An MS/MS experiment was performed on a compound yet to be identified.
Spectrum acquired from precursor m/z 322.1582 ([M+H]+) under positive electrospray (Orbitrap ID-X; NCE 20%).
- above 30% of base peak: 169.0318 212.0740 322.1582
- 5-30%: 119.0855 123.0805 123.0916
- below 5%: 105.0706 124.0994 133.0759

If [M+H]+ is correct, the neutral compound is 322.1582 - 1.0073 = 321.1509 Da.
There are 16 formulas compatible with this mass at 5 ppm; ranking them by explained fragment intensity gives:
C16H23N3O2S -0.5 ppm, 99%
C13H24FN3O3S -4.1 ppm, 98%
C14H17F2N7 -1.3 ppm, 95%
C9H20FN9OS +4.3 ppm, 21%
C11H18F3N7O -4.9 ppm, 21%
Formula C16H23N3O2S matches the most product ion signal (-0.5 ppm, 7 rings plus double bonds).
Product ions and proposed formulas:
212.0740 C10H14NO2S+, loss of C6H10N2
169.0318 C8H9O2S+, loss of C8H15N3
133.0759 C8H9N2+, loss of C8H15NO2S
124.0994 C7H12N2+, loss of C9H12NO2S
123.0916 C7H11N2+, loss of C9H13NO2S
Annotation: n1(C)nc(C)c(CN(C)S(=O)(=O)c2cc(C)ccc2C)c1C, C16H23N3O2S
